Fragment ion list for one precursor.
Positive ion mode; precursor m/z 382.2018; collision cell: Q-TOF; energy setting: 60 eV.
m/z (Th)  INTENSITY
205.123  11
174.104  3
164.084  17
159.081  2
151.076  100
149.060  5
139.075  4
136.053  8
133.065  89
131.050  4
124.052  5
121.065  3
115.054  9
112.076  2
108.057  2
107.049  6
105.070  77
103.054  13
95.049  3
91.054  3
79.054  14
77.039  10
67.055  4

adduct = [M+H]+
formula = C23H27NO4
groups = amide, phenol, methoxy, benzene ring
smiles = COc1ccc(C2(C(=O)NC3CCc4c(O)cccc43)CCCC2)cc1OC
